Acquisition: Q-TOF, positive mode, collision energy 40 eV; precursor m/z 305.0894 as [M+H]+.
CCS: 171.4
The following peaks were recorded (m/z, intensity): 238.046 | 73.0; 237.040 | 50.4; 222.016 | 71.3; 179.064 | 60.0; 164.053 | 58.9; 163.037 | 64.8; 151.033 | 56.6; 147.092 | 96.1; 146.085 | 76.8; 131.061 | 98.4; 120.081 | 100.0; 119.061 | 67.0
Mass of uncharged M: 304.0816. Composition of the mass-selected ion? C14H17N4S2+. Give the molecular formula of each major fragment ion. 238.046 C10H12N3S2+, 237.040 C10H11N3S2+, 222.016 C9H8N3S2+, 120.081 C8H10N+. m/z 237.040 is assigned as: C10H11N3S2+. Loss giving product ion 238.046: C4H5N. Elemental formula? C14H16N4S2. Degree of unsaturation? 9. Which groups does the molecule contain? aniline nitrogen, nitrile, thioether, benzene ring. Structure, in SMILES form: CCc1ccc(Nc2nnc(SCCCC#N)s2)cc1.
